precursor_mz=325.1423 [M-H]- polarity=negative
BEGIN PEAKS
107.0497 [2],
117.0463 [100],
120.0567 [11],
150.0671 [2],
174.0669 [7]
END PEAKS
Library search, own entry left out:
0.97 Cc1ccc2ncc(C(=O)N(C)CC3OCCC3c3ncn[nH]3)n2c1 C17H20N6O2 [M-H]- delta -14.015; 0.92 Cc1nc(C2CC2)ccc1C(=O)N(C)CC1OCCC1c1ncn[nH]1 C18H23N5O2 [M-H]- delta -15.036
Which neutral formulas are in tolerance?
C16H18N6O2 (+1.4 ppm), C16H20F6 (+8.1 ppm), C14H17F3N6 (+8.9 ppm); 47 CHNOPSFCl formulas within 10 ppm
Identify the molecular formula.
C16H18N6O2
Note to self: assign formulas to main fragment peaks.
174.0669 C9H8N3O-; 120.0567 C6H6N3-; 117.0463 C7H5N2-
What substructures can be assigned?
amide, pyridine, imidazole
Propose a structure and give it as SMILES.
CN(CC1OCCC1c1ncn[nH]1)C(=O)c1cnc2ccccn12
Instrument:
Bruker timsTOF Pro 2
Which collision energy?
40 eV
Collision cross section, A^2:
173.8
